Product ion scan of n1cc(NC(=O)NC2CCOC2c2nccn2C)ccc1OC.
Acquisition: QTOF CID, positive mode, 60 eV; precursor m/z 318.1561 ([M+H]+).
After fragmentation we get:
83.0609|33 [C4H7N2+]  95.0613|45 [C5H7N2+]  97.0769|33 [C5H9N2+]  108.0327|52  109.0769|40 [C6H9N2+]  119.0250|74 [C6H3N2O+]  121.0767|38 [C7H9N2+]  123.0562|27 [C6H7N2O+]  123.0927|75 [C7H11N2+]  136.0277|100  150.1031|33 [C8H12N3+]  151.0515|69 [C7H7N2O2+]
CCS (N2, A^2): 175.7
